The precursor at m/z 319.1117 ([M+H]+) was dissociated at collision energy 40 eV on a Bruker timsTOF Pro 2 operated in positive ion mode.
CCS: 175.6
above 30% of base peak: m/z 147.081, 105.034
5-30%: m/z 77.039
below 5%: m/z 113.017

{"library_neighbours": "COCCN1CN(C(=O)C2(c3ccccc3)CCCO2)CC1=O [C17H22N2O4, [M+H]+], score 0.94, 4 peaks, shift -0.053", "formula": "C16H18N2O3S", "fragments": "147.081 C10H11O+, 105.034 C7H5O+, 77.039 C6H5+", "smiles": "COCc1csc(NC(=O)C2(c3ccccc3)CCCO2)n1"}
